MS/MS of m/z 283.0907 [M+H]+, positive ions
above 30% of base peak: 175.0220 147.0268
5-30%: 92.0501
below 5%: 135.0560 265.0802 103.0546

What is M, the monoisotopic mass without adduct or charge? 282.0827
Possible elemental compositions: C16H14N2OS (+2.6 ppm), C12H20ClFO2S (-7.9 ppm), C9H11FN8S (+8.1 ppm); 36 CHNOPSFCl formulas within 10 ppm
Molecular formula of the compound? C16H14N2OS
Structure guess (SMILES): Cc1ccnc(NC(=O)c2sc3ccccc3c2C)c1
Compound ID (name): 3-methyl-N-(4-methylpyridin-2-yl)-1-benzothiophene-2-carboxamide
Instrument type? Bruker timsTOF Pro 2
Collision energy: 40 eV
Collision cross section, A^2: 165.8
